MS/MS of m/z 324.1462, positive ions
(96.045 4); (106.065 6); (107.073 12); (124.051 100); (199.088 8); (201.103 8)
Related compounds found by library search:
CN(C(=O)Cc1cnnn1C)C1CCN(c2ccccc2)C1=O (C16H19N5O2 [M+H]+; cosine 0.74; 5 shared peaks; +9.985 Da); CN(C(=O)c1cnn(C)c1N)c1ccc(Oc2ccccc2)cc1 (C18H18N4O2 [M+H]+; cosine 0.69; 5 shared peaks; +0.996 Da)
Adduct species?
[M+H]+
Give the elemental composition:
C17H17N5O2
Main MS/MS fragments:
201.103 C12H13N2O+; 199.088 C12H11N2O+; 124.051 C5H6N3O+; 107.073 C7H9N+; 106.065 C7H8N+
Determine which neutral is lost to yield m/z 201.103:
C5H5N3O
Structure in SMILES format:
CN(C(=O)c1cnn(C)c1N)c1ccc(Oc2ccccn2)cc1
MS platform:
Bruker timsTOF Pro 2
CE:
40 eV
Collision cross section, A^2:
177.2
